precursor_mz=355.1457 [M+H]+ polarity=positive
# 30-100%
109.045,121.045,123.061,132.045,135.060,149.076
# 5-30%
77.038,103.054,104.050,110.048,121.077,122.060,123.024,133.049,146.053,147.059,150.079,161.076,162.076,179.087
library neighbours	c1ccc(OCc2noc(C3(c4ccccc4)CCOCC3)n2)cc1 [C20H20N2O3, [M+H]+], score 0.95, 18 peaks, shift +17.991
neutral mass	354.1380
formula	C20H19FN2O3
precursor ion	C20H20FN2O3+
rdbe	12
groups	benzene ring, aryl fluoride
smiles	Fc1ccc(C2(c3nc(COc4ccccc4)no3)CCOCC2)cc1
instrument	Bruker timsTOF Pro 2
collision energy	40 eV
ccs	178.4
